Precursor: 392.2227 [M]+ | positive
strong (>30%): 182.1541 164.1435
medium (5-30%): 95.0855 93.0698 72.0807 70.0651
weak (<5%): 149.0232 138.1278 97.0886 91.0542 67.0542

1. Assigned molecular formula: C25H30NO3+
2. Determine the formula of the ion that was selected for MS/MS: C25H30NO3+
3. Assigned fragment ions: 182.1541 C11H20NO+; 164.1435 C11H18N+; 93.0698 C7H9+; 72.0807 C4H10N+; 70.0651 C4H8N+
4. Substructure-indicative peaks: 70.0651 = pyrrolinium (proline/pyrrolidine immonium)
5. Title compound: Trospium
6. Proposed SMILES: O=C(OC1CC2CCC(C1)[N+]21CCCC1)C(O)(c1ccccc1)c1ccccc1
7. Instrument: Orbitrap ID-X
8. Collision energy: 60% (normalized)
